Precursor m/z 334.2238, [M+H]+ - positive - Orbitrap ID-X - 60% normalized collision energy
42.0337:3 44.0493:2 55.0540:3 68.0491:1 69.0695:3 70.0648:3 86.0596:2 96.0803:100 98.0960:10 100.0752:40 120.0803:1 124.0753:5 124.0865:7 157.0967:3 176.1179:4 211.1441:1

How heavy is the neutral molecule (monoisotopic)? 333.2165. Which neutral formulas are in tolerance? C17H27N5O2 (+0.1 ppm), C17H35NOS2 (+1.6 ppm), C12H28ClN9 (+2.7 ppm), C14H28FN5O3 (-3.3 ppm), C16H31NO6 (+4.2 ppm); 7 CHNOPSFCl formulas within 5 ppm. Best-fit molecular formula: C17H27N5O2. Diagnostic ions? 100.0752 = methylene-morpholinium. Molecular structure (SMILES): Cc1cc(N(C)C2CCN(CC(=O)N3CCOCC3)CC2)ncn1.
